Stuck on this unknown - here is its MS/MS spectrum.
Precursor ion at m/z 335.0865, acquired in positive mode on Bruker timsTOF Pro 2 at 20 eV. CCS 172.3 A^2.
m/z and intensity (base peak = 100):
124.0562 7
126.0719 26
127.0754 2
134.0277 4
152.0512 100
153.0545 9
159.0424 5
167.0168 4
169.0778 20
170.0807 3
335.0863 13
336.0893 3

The [M+H]+ assignment implies a neutral mass of 335.0865 - 1.0073 = 334.0792 Da.
Of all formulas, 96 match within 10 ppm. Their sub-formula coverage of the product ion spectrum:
C9H15FN8OS2 -0.6 ppm, 98%
C16H15FN2O3S +1.4 ppm, 98%
C13H16F2N2O4S -2.0 ppm, 98%
C11H10F4N6O2 -2.7 ppm, 98%
C16H15FN2O3S and C11H10F4N6O2 tie on the fragments. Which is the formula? C16H15FN2O3S (+1.4 ppm, RDBE 10).
Here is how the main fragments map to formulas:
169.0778 C8H10FN2O+, loss of C8H6O2S
152.0512 C8H7FNO+, loss of C8H9NO2S
126.0719 C7H9FN+, loss of C9H7NO3S
124.0562 C7H7FN+, loss of C9H9NO3S
Assign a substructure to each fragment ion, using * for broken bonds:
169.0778 *NC(=O)N(C)c1ccc(F)cc1
152.0512 *C(=O)N(C)c1ccc(F)cc1
126.0719 *N(C)c1ccc(F)cc1
124.0562 *N(C)c1ccc(F)cc1
Spectrum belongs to 3-(1,1-dioxo-2,3-dihydro-1lambda6-benzothiophen-3-yl)-1-(4-fluorophenyl)-1-methylurea (C16H15FN2O3S); structure given as CN(C(=O)NC1CS(=O)(=O)c2ccccc21)c1ccc(F)cc1.
